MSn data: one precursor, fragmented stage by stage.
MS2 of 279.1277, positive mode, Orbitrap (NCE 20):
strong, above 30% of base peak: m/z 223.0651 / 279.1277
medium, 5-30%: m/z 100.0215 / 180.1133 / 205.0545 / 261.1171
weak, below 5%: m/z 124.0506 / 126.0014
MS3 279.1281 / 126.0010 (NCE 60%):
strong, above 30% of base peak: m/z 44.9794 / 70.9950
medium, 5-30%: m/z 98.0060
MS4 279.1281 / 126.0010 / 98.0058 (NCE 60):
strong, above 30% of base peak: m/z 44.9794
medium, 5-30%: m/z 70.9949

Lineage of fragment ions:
C13H19N4OS+, minus C8H15N3 gives C5H4NOS+, minus CO gives C4H4NS+
Which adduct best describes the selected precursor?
[M+H]+
Assigned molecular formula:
C13H18N4OS
Proposed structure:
CCC(C)n1nc(NC(=O)c2scnc2C)cc1C
